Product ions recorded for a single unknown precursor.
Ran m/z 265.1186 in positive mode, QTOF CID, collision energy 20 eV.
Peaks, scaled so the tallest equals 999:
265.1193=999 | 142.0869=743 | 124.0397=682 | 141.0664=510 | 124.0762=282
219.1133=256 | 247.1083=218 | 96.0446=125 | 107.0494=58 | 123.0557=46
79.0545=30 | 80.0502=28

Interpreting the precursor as [M+H]+ gives M = 265.1186 - 1.0073, i.e. 264.1113 Da.
Neutral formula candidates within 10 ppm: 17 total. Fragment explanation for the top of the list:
C13H16N2O4 +1.2 ppm, 99%
C8H17ClN6O2 +4.4 ppm, 73%
C7H17N6O3P +5.1 ppm, 91%
Fragment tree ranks C13H16N2O4 first (+1.2 ppm, RDBE 7).
The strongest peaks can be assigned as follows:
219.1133 C12H15N2O2+, loss of formic acid (or H2O + CO) (CH2O2)
142.0869 C7H12NO2+, loss of C6H5NO2
141.0664 C6H9N2O2+, loss of C7H8O2
124.0762 C7H10NO+, loss of C6H7NO3
124.0397 C6H6NO2+, loss of C7H11NO2
For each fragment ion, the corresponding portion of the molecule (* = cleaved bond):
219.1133 *C1CC2CCC1N2C(=O)Cc1cc(C)on1
142.0869 *N1C2CCC1C(C(=O)O)C2
141.0664 *N(*)C(=O)Cc1cc(C)on1
124.0397 *C(=O)Cc1cc(C)on1
Pretty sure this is Cc1cc(CC(=O)N2C3CCC2C(C(=O)O)C3)no1 - formula checks out as C13H16N2O4.
